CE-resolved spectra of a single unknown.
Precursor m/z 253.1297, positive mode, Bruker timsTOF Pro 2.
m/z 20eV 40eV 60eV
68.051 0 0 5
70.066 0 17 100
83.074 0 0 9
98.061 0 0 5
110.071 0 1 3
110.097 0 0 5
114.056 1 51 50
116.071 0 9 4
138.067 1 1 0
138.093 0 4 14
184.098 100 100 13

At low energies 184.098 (C9H14NO3+) dominates the spectrum; 70.066 (C4H8N+) does so at high energies.
ADDUCT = [M+H]+
FRAGMENTS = 184.098 C9H14NO3+, 138.093 C8H12NO+, 114.056 C5H8NO2+, 70.066 C4H8N+
FORMULA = C11H16N4O3
SMILES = O=C(O)C1CCCN1C(=O)CCCn1cncn1
